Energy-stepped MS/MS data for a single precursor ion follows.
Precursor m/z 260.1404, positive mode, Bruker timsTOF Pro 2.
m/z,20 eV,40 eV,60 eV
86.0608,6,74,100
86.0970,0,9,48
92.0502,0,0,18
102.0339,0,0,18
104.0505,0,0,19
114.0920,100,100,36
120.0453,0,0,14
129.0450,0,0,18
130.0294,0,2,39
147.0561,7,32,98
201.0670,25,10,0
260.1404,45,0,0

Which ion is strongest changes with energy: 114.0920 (C6H12NO+) at the low end, 86.0608 (C4H8NO+) at the high end.
Question: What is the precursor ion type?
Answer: [M+H]+
Question: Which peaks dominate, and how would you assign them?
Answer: 201.0670 C11H9N2O2+; 147.0561 C8H7N2O+; 130.0294 C8H4NO+; 129.0450 C8H5N2+; 114.0920 C6H12NO+; 86.0970 C5H12N+; 86.0608 C4H8NO+
Question: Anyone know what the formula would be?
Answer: C14H17N3O2
Question: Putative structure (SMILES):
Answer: c1cccc2ncn(CCC(=O)N(C)CC)c(=O)c12
Question: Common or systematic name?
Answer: N-ethyl-N-methyl-3-(4-oxo-3,4-dihydroquinazolin-3-yl)propanamide
